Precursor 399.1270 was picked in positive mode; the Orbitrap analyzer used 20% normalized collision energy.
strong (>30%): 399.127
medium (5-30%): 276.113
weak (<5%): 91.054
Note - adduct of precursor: [M+H]+
What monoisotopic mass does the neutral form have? 398.1201
Possible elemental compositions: C16H28Cl2N2O3S (-0.1 ppm), C23H18N4OS (-1.0 ppm), C11H18F3N8O3P (+1.4 ppm), C12H26ClF2N2O6P (+3.1 ppm), C12H20F2N6O5S (+3.3 ppm); 90 CHNOPSFCl formulas within 5 ppm
Which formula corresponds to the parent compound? C23H18N4OS
Index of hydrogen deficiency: 17
Top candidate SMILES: O=C1C(Cc2ccccc2)N=C2c3ccccc3N=C(SCc3ccncc3)N12
